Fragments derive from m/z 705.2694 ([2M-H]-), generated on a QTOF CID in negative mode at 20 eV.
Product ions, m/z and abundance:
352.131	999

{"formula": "C19H19N3O4", "fragments": "352.131 C19H18N3O4-"}
